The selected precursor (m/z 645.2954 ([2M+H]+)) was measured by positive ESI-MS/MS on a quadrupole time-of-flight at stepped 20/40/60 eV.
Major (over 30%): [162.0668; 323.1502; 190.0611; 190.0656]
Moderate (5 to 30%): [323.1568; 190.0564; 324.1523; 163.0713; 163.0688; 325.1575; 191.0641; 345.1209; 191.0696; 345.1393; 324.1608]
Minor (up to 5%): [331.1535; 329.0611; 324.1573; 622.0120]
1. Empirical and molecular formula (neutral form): C18H18N4O2
2. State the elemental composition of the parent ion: C36H37N8O4+
3. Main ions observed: 323.1502 C18H19N4O2+, 190.0611 C9H8N3O2+, 162.0668 C8H8N3O+
4. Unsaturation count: 12
5. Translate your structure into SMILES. Cc1[nH]c2ccnn2c(=O)c1CC(=O)Nc1ccc2c(c1)CCC2
